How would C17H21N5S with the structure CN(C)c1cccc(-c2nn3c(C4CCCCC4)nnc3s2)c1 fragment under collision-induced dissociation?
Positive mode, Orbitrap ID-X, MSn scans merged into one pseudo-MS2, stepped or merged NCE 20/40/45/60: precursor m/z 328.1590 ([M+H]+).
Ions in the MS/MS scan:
    102.0337/7 C7H4N+
    108.0805/10 C7H10N+
    128.0493/7
    129.0446/16
    130.0398/14
    145.0758/100
    146.0835/40
    328.1589/74 C17H22N5S+
